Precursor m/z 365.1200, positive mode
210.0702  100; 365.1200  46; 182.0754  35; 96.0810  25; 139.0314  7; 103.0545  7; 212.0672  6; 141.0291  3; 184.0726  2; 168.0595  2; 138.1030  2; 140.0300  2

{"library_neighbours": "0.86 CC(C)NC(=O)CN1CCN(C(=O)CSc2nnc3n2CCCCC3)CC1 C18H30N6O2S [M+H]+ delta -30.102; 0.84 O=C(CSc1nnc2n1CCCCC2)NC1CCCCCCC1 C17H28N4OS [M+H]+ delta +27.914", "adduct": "[M+H]+", "neutral_mass": "364.1125", "candidate_formulas": "C17H21ClN4OS (+0.7 ppm), C22H18ClFN2 (-4.2 ppm), C20H19F3OS (+5.1 ppm), C19H19ClF2N2O (-7.3 ppm); 121 CHNOPSFCl formulas within 10 ppm", "formula": "C17H21ClN4OS", "precursor_ion": "C17H22ClN4OS+", "groups": "amide, thioether, benzene ring, aryl chloride", "name": "N-[2-(4-chlorophenyl)ethyl]-2-{5H,6H,7H,8H,9H-[1,2,4]triazolo[4,3-a]azepin-3-ylsulfanyl}acetamide", "smiles": "c12nnc(SCC(=O)NCCc3ccc(Cl)cc3)n1CCCCC2", "instrument": "Bruker timsTOF Pro 2", "collision_energy": "stepped 20/40/60 eV", "ccs": "176.6"}
